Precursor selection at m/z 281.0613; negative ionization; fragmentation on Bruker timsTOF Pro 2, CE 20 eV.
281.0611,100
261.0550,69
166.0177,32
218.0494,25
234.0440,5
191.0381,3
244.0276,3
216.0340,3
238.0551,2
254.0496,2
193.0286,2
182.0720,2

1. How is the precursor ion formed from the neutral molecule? [M-H]-
2. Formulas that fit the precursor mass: C12H12ClFN4O (+0.7 ppm), C11H19ClO4S (-2.4 ppm), C15H11ClN4 (+4.8 ppm), C9H12F2N2O6 (+7.9 ppm), C13H15FN2S2 (+8.9 ppm); 42 CHNOPSFCl formulas within 10 ppm
3. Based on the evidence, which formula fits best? C12H12ClFN4O
4. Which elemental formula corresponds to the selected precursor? C12H11ClFN4O-
5. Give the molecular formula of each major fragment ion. 261.0550 C12H10ClN4O-, 234.0440 C11H9ClN3O-, 218.0494 C11H9ClN3-, 166.0177 C7H5ClN3-
6. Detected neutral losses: FH (hydrogen fluoride) to 261.0550
7. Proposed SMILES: Cc1c(Cl)cnc(N2CC(F)CC2C(N)=O)c1C#N
